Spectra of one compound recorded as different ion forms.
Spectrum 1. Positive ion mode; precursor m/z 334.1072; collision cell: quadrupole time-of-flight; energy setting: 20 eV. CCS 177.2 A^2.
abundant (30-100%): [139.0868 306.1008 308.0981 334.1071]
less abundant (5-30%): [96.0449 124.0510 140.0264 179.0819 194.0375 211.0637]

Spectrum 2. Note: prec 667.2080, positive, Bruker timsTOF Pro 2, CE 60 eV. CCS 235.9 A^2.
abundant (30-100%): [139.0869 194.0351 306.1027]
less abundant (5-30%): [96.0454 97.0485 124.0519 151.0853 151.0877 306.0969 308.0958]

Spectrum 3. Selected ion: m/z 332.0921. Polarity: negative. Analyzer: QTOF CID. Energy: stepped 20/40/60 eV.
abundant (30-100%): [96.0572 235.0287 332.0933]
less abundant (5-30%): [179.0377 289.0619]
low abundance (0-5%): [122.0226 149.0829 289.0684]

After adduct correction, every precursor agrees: 333.0999 from 334.1072 as [M+H]+, 333.1004 from 667.2080 as [2M+H]+, 333.0994 from 332.0921 as [M-H]-.
Which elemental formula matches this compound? C15H16ClN5O2
Assigned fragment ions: from the [M+H]+ precursor, 211.0637 C10H12ClN2O+, 194.0375 C10H9ClNO+, 140.0264 C7H7ClN+, 124.0510 C5H6N3O+, 96.0449 C5H6NO+
Record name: N-[1-(2-chlorophenyl)-2-oxopyrrolidin-3-yl]-2-(1-methyl-1H-1,2,3-triazol-5-yl)acetamide
Report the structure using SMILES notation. Cn1nncc1CC(=O)NC1CCN(c2ccccc2Cl)C1=O
